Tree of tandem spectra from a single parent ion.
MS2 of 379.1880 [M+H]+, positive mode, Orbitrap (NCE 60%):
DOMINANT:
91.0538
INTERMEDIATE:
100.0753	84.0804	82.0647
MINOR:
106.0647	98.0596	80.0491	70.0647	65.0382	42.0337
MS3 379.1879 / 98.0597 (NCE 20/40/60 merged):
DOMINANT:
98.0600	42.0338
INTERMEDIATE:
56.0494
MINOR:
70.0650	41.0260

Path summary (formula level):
C20H23N6O2+, minus C15H15N5O gives C5H8NO+
1. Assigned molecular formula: C20H22N6O2
2. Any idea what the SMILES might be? O=C(CN1CCC(OCc2ccccc2)C1)Nc1cccc(-c2nn[nH]n2)c1
